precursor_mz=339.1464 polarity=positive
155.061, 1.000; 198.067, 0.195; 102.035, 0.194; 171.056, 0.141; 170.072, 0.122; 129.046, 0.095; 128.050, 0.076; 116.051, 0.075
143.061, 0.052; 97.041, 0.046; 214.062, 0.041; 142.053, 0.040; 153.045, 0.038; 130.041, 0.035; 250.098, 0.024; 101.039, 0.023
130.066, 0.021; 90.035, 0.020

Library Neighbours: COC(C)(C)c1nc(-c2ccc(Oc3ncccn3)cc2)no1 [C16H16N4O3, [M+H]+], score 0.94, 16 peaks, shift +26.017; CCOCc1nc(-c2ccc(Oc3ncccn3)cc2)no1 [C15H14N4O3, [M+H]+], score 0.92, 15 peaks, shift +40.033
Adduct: [M+H]+
Candidate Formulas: C18H18N4O3 (+3.6 ppm), C10H19F5N4O3 (+4.1 ppm), C13H27ClN4S2 (+7.6 ppm); 51 CHNOPSFCl formulas within 10 ppm
Formula: C18H18N4O3
Fragments: 171.056 C10H7N2O+; 155.061 C10H7N2+; 129.046 C8H5N2+
Groups: methoxy, benzene ring, pyrimidine
Smiles: COC(C)(c1nc(-c2ccc(Oc3ncccn3)cc2)no1)C1CC1
Instrument: Bruker timsTOF Pro 2
Collision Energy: 60 eV
